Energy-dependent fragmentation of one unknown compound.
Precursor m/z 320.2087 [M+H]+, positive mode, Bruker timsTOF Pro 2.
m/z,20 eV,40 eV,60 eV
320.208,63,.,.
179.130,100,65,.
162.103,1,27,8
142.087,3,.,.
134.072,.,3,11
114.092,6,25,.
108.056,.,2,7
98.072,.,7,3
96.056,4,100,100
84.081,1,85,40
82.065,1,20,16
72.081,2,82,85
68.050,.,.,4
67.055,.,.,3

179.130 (C9H15N4+) dominates at low energy and 96.056 (C4H6N3+) at high energy.
1. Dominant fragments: 179.130 C9H15N4+, 162.103 C9H12N3+, 134.072 C7H8N3+, 114.092 C6H12NO+, 96.056 C4H6N3+, 84.081 C5H10N+, 82.065 C5H8N+, 72.081 C4H10N+
2. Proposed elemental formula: C16H25N5O2
3. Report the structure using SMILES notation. c1(NC2CCN(C(=O)C(CCC)NC(C)=O)CC2)cccnn1
4. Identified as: N-(1-oxo-1-{4-[(pyridazin-3-yl)amino]piperidin-1-yl}pentan-2-yl)acetamide
